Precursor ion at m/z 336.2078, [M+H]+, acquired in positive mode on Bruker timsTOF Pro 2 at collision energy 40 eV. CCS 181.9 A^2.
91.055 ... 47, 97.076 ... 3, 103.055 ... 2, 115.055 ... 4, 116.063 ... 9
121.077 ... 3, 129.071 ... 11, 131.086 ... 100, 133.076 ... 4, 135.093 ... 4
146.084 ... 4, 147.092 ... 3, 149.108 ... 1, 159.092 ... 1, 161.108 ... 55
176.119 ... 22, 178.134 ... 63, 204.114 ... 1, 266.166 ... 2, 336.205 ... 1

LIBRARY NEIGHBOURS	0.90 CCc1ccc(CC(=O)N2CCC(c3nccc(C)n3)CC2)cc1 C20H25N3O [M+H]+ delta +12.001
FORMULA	C21H25N3O
FRAGMENTS	178.134 C10H16N3+; 176.119 C10H14N3+; 161.108 C10H13N2+; 135.093 C8H11N2+; 131.086 C10H11+; 129.071 C10H9+; 116.063 C9H8+; 91.055 C7H7+
RDBE	11
SMILES	C=CCC(C(=O)N1CCC(c2nccc(C)n2)CC1)c1ccccc1
